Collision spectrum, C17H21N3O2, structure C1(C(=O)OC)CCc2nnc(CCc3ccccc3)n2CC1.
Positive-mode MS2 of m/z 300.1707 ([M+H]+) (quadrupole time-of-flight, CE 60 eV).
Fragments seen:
**high (over 30%)** 122.072 148.088 134.072 91.055 149.095
**mid (5 to 30%)** 150.103 121.064 107.061
